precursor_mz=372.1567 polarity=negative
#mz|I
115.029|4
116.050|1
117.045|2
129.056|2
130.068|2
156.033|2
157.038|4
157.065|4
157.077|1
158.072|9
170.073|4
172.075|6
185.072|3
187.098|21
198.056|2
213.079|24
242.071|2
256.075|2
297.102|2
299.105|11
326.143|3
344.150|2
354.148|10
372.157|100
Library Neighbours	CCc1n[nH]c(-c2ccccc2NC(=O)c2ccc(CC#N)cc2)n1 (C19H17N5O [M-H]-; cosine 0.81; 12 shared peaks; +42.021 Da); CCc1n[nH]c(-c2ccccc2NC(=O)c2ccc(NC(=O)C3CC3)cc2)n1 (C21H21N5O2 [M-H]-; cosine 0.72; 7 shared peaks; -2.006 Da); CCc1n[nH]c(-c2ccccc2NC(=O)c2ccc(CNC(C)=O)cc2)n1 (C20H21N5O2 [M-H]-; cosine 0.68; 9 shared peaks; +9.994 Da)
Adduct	[M-H]-
Neutral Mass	373.1651
Formula	C20H19N7O
Precursor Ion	C20H18N7O-
Neutral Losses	H2O (water) to 354.148
Smiles	CCc1n[nH]c(-c2ccccc2NC(=O)c2ccc(-c3nnc(C)[nH]3)cc2)n1
Instrument	Bruker timsTOF Pro 2
Collision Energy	20/40/60 eV combined
Ccs	201.7
